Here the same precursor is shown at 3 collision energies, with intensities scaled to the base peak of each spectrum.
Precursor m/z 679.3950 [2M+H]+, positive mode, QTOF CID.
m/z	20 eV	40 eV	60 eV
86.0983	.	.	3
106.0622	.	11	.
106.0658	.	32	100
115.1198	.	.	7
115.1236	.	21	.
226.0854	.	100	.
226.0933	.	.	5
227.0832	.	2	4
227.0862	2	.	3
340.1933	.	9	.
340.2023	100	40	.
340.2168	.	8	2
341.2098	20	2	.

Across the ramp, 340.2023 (C20H26N3O2+) is the base peak at the low end and 106.0658 (C7H8N+) at the high end.
1. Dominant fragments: 340.2023 C20H26N3O2+, 115.1236 C6H15N2+, 106.0658 C7H8N+
2. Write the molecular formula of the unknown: C20H25N3O2
3. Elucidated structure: CCN1CCN(Cc2ccc(NC(=O)c3ccccc3O)cc2)CC1
